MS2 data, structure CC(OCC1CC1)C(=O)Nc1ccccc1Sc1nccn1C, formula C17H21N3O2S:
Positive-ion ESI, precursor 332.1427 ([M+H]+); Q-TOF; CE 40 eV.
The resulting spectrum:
286.1363 [21.1] [C16H20N3S+] 260.1210 [10.3] [C14H18N3S+]
232.0904 [12.6] [C12H14N3S+] 216.0594 [29.8] [C11H10N3S+]
206.0752 [100.0] [C10H12N3S+] 175.0329 [9.4] [C9H7N2S+]
150.0385 [9.8] [C8H8NS+] 124.0220 [10.4] [C6H6NS+]
119.0732 [6.1] [C8H9N+] 114.0253 [14.3] [C4H6N2S+]
113.0174 [35.4] [C4H5N2S+] 106.0660 [18.0]
93.0579 [38.8] [C6H7N+] 83.0607 [36.3] [C4H7N2+]
